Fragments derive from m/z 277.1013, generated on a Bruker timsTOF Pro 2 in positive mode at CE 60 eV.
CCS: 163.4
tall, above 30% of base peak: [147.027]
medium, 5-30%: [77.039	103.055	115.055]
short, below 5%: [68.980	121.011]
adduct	[M+H]+
formula	C14H16N2O2S
smiles	O=C(NCc1cc2ccccc2s1)NC1CC(O)C1
